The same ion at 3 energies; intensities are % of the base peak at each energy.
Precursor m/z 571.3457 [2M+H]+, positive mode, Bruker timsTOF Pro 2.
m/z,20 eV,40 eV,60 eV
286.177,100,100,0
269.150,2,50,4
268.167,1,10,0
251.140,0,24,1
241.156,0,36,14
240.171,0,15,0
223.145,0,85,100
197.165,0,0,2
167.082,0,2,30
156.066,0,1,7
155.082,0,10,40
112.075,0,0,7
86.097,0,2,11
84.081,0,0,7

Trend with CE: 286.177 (C13H24N3O4+) dominant early, 223.145 (C12H19N2O2+) dominant late.
1. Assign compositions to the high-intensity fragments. 286.177 C13H24N3O4+; 269.150 C13H21N2O4+; 251.140 C13H19N2O3+; 241.156 C12H21N2O3+; 240.171 C12H22N3O2+; 223.145 C12H19N2O2+; 167.082 C8H11N2O2+; 155.082 C7H11N2O2+
2. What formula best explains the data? C13H23N3O4
3. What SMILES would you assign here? CC(C)CC(NC(=O)C1CCCN(C(N)=O)C1)C(=O)O
